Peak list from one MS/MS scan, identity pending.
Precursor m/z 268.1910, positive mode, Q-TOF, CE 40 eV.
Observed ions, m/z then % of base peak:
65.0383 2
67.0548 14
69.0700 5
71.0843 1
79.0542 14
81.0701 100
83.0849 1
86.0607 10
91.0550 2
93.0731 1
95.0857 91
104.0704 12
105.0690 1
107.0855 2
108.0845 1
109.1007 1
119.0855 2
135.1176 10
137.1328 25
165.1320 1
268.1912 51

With [M+H]+ as the ion type, we get M = 268.1910 - 1.0073 = 267.1837.
Only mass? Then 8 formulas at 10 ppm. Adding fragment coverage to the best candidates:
C15H25NO3 +1.0 ppm, 99%
C8H25N7OS -1.5 ppm, 11%
C9H26N5O2P +4.9 ppm, 13%
C8H22FN7O2 +6.8 ppm, 15%
C13H22FN5 -8.2 ppm, 92%
Anyone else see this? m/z 104.0704 fits C4H10NO2+ from C15H25NO3 but nothing from C13H22FN5.
Assigned: C15H25NO3; ppm error +1.0; rings + double bonds 4.
Fragment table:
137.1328 C10H17+, loss of C5H9NO3
135.1176 C10H15+, loss of C5H11NO3
104.0704 C4H10NO2+, loss of C11H16O
95.0857 C7H11+, loss of C8H15NO3
86.0607 C4H8NO+, loss of C11H18O2
81.0701 C6H9+, loss of C9H17NO3
79.0542 C6H7+, loss of C9H19NO3
69.0700 C5H9+, loss of C10H17NO3
67.0548 C5H7+, loss of C10H19NO3
Fragment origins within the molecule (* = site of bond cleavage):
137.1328 *C1CCC2CCCCC2C1
135.1176 *C1CCC2CCCCC2C1
104.0704 *N1CC(O)(CO)C1
81.0701 *C1CCCCC1*
Pretty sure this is O=C(C1CCC2CCCCC2C1)N1CC(O)(CO)C1 - formula checks out as C15H25NO3.
